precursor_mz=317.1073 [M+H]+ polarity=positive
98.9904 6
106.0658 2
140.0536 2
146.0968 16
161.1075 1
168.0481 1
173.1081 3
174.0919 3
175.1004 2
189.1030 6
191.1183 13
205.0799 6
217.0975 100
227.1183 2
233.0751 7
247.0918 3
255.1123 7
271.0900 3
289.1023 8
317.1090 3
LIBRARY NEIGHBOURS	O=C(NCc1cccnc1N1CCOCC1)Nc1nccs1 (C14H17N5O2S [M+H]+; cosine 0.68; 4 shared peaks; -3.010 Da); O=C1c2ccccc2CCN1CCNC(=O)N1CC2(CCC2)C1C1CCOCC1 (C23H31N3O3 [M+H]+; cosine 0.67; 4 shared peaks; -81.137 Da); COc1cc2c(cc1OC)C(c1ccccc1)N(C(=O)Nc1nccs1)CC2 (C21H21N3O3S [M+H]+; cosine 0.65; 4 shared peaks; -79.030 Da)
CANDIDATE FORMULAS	C15H16N4O2S (+2.0 ppm), C12H15ClF2N6 (-4.6 ppm), C9H21ClN4O4S (+8.9 ppm), C13H15F3N4S (+9.7 ppm); 61 CHNOPSFCl formulas within 10 ppm
FORMULA	C15H16N4O2S
FRAGMENTS	217.0975 C12H13N2O2+, 191.1183 C11H15N2O+, 189.1030 C11H13N2O+, 173.1081 C11H13N2+, 146.0968 C10H12N+
SMILES	n1nsc(C(=O)NC2CCCN(c3ccccc3)C2=O)c1C
INSTRUMENT	Bruker timsTOF Pro 2
COLLISION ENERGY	20 eV
CCS	175.2
